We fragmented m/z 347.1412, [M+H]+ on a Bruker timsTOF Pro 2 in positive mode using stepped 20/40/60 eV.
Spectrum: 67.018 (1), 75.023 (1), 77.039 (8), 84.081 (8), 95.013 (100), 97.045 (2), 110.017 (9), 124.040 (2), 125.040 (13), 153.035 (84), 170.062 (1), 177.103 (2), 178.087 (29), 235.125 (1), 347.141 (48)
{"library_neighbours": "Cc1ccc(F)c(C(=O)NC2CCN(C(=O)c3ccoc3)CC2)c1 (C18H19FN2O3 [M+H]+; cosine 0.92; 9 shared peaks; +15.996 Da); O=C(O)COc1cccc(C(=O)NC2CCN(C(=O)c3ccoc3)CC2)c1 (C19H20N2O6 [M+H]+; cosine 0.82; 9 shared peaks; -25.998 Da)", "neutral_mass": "346.1329", "candidate_formulas": "C11H16F6N6 (-0.4 ppm), C14H26F3O2PS (-1.2 ppm), C18H19FN2O4 (+3.0 ppm), C16H16F2N6O (-4.2 ppm), C18H20ClFN4 (-6.2 ppm); 78 CHNOPSFCl formulas within 10 ppm", "formula": "C18H19FN2O4", "precursor_ion": "C18H20FN2O4+", "fragments": "153.035 C8H6FO2+, 125.040 C7H6FO+, 110.017 C6H3FO+, 95.013 C5H3O2+, 84.081 C5H10N+, 77.039 C6H5+", "smiles": "COc1cccc(C(=O)NC2CCN(C(=O)c3ccoc3)CC2)c1F"}
